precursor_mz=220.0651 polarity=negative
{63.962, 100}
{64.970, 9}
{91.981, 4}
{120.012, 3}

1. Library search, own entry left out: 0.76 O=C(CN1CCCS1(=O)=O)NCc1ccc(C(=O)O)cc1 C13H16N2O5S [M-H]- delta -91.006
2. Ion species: [M-H]-
3. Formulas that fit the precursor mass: C6H9F2N5O2 (-0.2 ppm), C8H15NO4S (+0.9 ppm), C7H13FN3O2P (-2.6 ppm), C8H13ClFN3O (-3.4 ppm), C9H8FN5O (+4.9 ppm); 6 CHNOPSFCl formulas within 5 ppm
4. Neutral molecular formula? C8H15NO4S
5. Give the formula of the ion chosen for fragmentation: C8H14NO4S-
6. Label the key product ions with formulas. 91.981 CH2NO2S-; 64.970 HO2S-; 63.962 O2S-
7. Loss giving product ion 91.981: C7H12O2
8. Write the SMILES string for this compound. N1(C(C(=O)O)C(C)C)CCCS1(=O)=O
9. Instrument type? Orbitrap ID-X
10. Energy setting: NCE 60
